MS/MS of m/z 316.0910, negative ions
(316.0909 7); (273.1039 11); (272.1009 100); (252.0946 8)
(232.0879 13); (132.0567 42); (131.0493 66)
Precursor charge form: [M-H]-
Monoisotopic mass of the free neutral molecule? 317.0976
Elemental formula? C16H13F2N3O2
Compound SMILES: O=C(O)c1n[nH]c2ccc(NCc3ccc(C(F)F)cc3)cc12
MS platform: Bruker timsTOF Pro 2
CE: 20 eV
Collision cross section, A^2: 176.2
